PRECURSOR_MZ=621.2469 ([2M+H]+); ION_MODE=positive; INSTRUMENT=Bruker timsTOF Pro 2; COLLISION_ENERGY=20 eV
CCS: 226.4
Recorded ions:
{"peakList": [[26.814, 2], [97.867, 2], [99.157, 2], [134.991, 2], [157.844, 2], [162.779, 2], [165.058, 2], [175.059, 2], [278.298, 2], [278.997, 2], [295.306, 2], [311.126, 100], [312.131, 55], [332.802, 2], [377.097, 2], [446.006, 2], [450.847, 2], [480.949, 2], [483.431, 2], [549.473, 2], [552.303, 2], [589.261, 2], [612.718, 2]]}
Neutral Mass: 310.1197
Formula: C14H19ClN4O2
Smiles: COc1ncc(Cl)c(N2CCN(C(=O)C3CC3C)CC2)n1
